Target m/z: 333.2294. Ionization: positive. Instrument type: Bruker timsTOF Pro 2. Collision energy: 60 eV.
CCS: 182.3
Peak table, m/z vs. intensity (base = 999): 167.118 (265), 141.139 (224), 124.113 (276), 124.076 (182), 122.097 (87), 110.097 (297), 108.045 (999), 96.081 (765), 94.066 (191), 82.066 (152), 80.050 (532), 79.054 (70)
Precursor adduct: [M+H]+. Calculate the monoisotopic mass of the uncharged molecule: 332.2212. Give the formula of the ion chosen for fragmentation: C18H29N4O2+. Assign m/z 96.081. C6H10N+. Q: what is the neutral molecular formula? C18H28N4O2. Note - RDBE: 7. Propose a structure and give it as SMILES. CC(C)Oc1ncccc1CNC(=O)N1CCC2CCN(C)CC21.
